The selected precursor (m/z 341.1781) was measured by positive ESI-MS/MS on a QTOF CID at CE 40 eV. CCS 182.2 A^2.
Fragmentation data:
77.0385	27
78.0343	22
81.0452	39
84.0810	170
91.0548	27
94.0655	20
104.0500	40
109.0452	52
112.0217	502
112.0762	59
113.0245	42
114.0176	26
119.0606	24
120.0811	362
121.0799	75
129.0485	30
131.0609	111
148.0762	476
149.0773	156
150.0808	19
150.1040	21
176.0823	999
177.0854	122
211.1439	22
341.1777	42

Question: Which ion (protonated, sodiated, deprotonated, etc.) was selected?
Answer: [M+H]+
Question: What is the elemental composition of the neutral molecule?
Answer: C19H21FN4O
Question: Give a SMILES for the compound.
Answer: O=C(c1ccc(N2CCCC2)nn1)N1CCCC1c1cccc(F)c1
